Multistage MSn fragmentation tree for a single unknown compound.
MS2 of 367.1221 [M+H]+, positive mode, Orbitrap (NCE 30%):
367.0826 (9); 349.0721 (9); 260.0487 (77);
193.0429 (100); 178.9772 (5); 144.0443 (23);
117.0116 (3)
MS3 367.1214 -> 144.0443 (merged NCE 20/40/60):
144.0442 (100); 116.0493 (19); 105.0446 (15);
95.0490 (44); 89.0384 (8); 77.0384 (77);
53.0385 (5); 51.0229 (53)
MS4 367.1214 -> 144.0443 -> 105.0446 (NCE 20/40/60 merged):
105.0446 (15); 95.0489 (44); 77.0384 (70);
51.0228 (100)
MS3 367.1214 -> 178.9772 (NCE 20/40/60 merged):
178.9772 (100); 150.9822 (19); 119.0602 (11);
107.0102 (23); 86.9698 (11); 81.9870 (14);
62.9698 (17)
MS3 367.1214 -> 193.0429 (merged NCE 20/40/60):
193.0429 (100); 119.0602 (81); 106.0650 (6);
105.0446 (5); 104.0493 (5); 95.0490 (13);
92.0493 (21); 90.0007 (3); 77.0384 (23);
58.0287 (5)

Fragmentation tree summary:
C19H19N4O2S+ -(C13H18N)-> C6HN3O2S+
- Suggest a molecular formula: C19H18N4O2S
- Structure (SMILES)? Cc1ccc(NC(=O)CSc2nc(=O)cc(N)n2-c2ccccc2)cc1
